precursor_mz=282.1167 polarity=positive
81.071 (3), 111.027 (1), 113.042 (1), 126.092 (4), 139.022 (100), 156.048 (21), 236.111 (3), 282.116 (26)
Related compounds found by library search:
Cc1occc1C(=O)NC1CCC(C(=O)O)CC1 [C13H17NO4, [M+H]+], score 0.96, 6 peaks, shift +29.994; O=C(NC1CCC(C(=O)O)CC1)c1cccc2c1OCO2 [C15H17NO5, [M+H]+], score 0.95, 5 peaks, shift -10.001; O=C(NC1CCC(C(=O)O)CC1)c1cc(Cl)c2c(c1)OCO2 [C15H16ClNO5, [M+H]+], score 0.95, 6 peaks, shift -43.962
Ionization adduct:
[M+H]+
Identify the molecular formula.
C14H19NO3S
Identify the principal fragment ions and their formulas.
236.111 C13H18NOS+; 156.048 C7H10NOS+; 139.022 C7H7OS+; 126.092 C7H12NO+
Assigned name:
4-(3-ethylthiophene-2-amido)cyclohexane-1-carboxylic acid
Structure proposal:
CCc1ccsc1C(=O)NC1CCC(C(=O)O)CC1
MS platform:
Bruker timsTOF Pro 2
Energy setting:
20 eV
CCS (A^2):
165.4
